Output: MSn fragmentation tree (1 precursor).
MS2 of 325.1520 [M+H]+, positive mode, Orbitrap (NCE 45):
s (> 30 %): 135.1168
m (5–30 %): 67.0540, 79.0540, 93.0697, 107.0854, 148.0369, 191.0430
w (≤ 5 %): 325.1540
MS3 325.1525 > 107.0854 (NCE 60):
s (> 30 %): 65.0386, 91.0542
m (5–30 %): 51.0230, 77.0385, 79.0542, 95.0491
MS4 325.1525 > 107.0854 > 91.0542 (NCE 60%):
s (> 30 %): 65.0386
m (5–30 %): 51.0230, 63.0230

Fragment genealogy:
C17H20F3N2O+ -(C9H9F3N2O)-> C8H11+ -(CH4)-> C7H7+
1. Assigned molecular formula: C17H19F3N2O
2. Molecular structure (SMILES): O=C(Nc1ccc(F)c(F)c1F)NC12CC3CC(CC(C3)C1)C2
